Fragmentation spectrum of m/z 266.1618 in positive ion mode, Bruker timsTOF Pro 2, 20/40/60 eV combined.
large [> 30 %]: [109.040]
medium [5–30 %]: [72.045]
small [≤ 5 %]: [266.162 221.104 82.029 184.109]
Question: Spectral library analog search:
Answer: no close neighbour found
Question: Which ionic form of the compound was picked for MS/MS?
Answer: [M+H]+
Question: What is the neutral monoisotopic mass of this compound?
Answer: 265.1539
Question: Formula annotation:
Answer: C12H19N5O2
Question: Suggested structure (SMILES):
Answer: CN(C)C(=O)N1CCN(C(=O)c2cnn(C)c2)CC1
Question: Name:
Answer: N,N-dimethyl-4-(1-methyl-1H-pyrazole-4-carbonyl)piperazine-1-carboxamide
